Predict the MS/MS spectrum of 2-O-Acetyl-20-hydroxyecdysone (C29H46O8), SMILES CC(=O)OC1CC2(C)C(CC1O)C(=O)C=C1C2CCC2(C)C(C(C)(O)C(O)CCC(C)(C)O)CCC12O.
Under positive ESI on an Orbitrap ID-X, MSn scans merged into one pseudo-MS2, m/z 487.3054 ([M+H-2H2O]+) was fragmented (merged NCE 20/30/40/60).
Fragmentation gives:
- 69.070=100.0
- 469.294=91.2
- 413.233=70.4
- 343.190=64.2
- 81.070=58.0
- 409.274=52.8
- 99.080=49.4
- 283.168=41.9
- 487.305=40.9
- 173.096=40.3
- 313.217=33.8
- 123.080=32.4
